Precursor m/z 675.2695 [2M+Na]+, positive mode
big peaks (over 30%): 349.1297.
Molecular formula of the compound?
C16H23ClN2O3
Instrument:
Bruker timsTOF Pro 2
Energy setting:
40 eV
CCS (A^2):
252.2
